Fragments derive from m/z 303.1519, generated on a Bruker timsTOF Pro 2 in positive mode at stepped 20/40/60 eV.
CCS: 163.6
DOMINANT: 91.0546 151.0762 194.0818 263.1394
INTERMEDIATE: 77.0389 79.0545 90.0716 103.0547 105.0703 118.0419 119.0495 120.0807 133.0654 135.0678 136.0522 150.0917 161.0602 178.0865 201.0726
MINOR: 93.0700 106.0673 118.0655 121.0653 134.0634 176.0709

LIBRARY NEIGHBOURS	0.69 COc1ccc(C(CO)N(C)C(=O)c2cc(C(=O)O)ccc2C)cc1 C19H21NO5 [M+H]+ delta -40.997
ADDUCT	[M+H]+
CANDIDATE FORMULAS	C14H20F2N2O3 (+1.4 ppm), C11H21F3N2O4 (-2.4 ppm), C17H19FN2O2 (+5.2 ppm), C11H24F2N2O3S (-9.8 ppm); 33 CHNOPSFCl formulas within 10 ppm
FORMULA	C14H20F2N2O3
DIAGNOSTIC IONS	91.0546 = benzyl/tropylium; 77.0389 = phenyl
SMILES	CCCNC(=O)NCCc1ccc(OC)c(OC(F)F)c1
